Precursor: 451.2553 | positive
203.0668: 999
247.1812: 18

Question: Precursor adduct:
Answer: [M+H]+
Question: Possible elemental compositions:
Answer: C28H32F2N2O (-0.5 ppm), C12H32F2N10O6 (+1.3 ppm), C19H35FN4O7 (-2.1 ppm), C16H35N8O5P (+2.7 ppm), C20H39ClF4N2S (+4.8 ppm); 57 CHNOPSFCl formulas within 5 ppm
Question: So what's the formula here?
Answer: C28H32F2N2O
Question: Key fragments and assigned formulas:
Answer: 203.0668 C13H9F2+
Question: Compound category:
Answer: Benzene and substituted derivatives / Diphenylmethanes
Question: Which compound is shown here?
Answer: Vanoxerine
Question: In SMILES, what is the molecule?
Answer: Fc1ccc(C(OCCN2CCN(CCCc3ccccc3)CC2)c2ccc(F)cc2)cc1
Question: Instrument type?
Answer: Orbitrap ID-X
Question: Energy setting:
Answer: NCE 30
